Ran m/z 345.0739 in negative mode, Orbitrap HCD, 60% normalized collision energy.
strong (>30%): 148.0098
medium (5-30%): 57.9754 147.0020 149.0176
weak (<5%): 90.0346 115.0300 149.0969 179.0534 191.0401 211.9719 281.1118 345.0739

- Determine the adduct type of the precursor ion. [M-H]-
- What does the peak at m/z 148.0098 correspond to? C7H4N2S-
- Neutral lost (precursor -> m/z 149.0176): C10H12O2S
- Top-ranked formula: C17H18N2O2S2
- Number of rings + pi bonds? 10
- Functional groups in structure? aniline nitrogen; sulfonamide; benzene ring; thiazole
- Write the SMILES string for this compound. Cc1cc(C)c(C)c(S(=O)(=O)Nc2ccc3ncsc3c2)c1C
